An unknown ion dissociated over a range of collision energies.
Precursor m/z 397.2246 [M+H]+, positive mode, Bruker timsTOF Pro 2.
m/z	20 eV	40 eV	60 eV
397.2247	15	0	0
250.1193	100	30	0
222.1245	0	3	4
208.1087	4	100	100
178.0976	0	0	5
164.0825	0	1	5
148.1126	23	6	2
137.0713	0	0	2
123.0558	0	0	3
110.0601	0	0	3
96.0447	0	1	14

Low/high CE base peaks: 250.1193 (C12H16N3O3+) / 208.1087 (C10H14N3O2+).
Suggest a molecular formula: C22H28N4O3. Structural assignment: Cc1cccc2c1CCN(C(=O)CCc1c(C)nc(N3CCOCC3)[nH]c1=O)C2.
